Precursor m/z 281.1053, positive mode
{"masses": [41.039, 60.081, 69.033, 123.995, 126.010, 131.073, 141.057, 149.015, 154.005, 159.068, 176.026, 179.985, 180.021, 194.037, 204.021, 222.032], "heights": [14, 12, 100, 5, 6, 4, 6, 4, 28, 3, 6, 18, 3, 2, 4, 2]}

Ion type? [M+H]+
Which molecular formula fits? C14H17ClN2O2
Structure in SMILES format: CC(C)NC(=O)c1ccc(Cl)cc1NC(=O)C1CC1
What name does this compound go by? 4-chloro-2-cyclopropaneamido-N-(propan-2-yl)benzamide
MS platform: Orbitrap ID-X
Collision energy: NCE 60
